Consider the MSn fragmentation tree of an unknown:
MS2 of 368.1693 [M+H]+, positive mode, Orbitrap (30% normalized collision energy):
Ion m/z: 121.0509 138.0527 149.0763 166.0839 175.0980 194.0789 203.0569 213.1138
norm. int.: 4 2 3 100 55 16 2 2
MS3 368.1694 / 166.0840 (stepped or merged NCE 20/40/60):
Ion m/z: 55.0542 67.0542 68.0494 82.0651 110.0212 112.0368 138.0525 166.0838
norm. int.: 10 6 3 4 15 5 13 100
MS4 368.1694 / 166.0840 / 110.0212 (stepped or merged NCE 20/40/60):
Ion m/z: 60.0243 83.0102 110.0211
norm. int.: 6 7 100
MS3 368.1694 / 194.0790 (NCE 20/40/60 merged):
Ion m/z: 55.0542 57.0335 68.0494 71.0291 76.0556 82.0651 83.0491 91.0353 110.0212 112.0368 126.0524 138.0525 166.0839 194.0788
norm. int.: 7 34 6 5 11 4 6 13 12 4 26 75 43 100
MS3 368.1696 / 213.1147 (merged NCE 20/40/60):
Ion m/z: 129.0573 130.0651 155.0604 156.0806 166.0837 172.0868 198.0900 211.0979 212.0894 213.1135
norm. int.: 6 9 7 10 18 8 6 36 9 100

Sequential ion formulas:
C17H21F3N5O+, minus C10H10N4O gives C7H11F3N+, minus C4H8 gives C3H3F3N+
C17H21F3N5O+, minus C9H10N4 gives C8H11F3NO+
{"formula": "C17H20F3N5O", "smiles": "Cn1cnc(-c2cccc(NC(=O)C3CCCN(CC(F)(F)F)C3)c2)n1"}
